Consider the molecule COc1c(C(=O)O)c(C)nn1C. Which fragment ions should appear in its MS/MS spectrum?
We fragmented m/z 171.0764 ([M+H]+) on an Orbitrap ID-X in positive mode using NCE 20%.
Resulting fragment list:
[171.076] 999 C7H11N2O3+ | [127.086] 338 C6H11N2O+ | [112.063] 160 C5H8N2O+ | [157.061] 156 C6H9N2O3+
